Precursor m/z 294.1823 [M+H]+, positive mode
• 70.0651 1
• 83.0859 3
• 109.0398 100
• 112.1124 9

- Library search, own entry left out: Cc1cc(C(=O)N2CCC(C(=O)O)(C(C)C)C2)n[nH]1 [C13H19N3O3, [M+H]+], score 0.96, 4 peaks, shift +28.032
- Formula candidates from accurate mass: C14H28ClNO3 (-2.6 ppm), C15H23N3O3 (+3.7 ppm), C13H25F2N3S (+4.4 ppm), C13H20FN7 (-4.8 ppm); 14 CHNOPSFCl formulas within 10 ppm
- Which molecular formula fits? C15H23N3O3
- Peak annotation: 112.1124 C7H14N+; 109.0398 C5H5N2O+
- Functional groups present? ester, amide, pyrrolidine, pyrazole
- Elucidated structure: CCOC(=O)C1(C(C)C)CCN(C(=O)c2cc(C)n[nH]2)C1
- Which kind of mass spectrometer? Bruker timsTOF Pro 2
- Energy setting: 60 eV
- Collision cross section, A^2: 170.0
